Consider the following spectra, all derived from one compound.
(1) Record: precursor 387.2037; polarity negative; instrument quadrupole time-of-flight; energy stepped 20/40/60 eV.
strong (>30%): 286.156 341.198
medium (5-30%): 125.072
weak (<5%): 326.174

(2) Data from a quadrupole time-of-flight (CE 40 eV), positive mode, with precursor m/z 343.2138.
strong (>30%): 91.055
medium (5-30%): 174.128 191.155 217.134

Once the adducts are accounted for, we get 342.2055 from 387.2037 as [M+HCOO]-; 342.2065 from 343.2138 as [M+H]+.
Q: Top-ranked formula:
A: C19H26N4O2
Q: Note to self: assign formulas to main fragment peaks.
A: from the [M+H]+ precursor, 217.134 C13H17N2O+, 191.155 C12H19N2+, 174.128 C12H16N+, 91.055 C7H7+
Q: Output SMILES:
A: CCc1noc(C)c1NC(=O)NC1CN(Cc2ccccc2)CC1C
Q: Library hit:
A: 1-(1-benzyl-4-methylpyrrolidin-3-yl)-3-(3-ethyl-5-methyl-1,2-oxazol-4-yl)urea
